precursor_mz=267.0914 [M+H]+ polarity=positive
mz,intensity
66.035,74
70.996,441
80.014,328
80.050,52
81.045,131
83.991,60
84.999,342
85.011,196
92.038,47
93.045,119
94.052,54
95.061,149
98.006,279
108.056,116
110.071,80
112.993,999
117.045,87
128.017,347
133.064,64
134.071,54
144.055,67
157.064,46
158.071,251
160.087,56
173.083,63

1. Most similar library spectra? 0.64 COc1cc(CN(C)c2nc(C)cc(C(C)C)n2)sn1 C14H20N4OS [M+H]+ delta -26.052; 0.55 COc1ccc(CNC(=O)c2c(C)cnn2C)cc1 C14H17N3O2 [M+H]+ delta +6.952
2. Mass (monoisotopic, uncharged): 266.0837
3. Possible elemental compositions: C11H11F5N2 (-0.4 ppm), C11H14N4O2S (+1.4 ppm), C8H12F2N4O4 (+5.5 ppm), C18H15Cl (-7.9 ppm), C13H12F2N2O2 (-9.6 ppm); 24 CHNOPSFCl formulas within 10 ppm
4. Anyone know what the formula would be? C11H14N4O2S
5. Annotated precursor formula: C11H15N4O2S+
6. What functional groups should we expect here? alcohol; methoxy; pyrimidine
7. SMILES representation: COc1cc(CN(C)c2nccc(CO)n2)sn1
8. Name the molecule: (2-{[(3-methoxy-1,2-thiazol-5-yl)methyl](methyl)amino}pyrimidin-4-yl)methanol
9. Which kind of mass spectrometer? Bruker timsTOF Pro 2
10. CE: 60 eV
11. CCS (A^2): 160.5
